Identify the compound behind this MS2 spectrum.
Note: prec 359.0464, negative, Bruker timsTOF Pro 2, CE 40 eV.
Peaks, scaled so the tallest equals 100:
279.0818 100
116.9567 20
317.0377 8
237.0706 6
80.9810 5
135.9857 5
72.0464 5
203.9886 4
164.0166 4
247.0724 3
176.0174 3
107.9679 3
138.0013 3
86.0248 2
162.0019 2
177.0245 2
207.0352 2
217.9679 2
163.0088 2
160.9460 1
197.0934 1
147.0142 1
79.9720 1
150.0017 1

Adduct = [M-H]-
Neutral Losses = C2H2O (ketene) to 317.0377
Formula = C14H17ClN2O5S
Groups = carboxylic acid, amide, morpholine, thiophene, aryl chloride
Name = 2-(N-{[4-(5-chlorothiophene-2-carbonyl)morpholin-2-yl]methyl}acetamido)acetic acid
Smiles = CC(=O)N(CC(=O)O)CC1CN(C(=O)c2ccc(Cl)s2)CCO1
